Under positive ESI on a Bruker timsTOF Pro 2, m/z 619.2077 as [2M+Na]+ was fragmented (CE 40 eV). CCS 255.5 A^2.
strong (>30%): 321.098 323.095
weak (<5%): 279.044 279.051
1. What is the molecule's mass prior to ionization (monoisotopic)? 298.1084
2. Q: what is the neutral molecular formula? C14H19ClN2O3
3. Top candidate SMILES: COCC1CCN1C(=O)c1cnc(OC(C)C)c(Cl)c1
4. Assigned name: 3-chloro-5-[2-(methoxymethyl)azetidine-1-carbonyl]-2-(propan-2-yloxy)pyridine
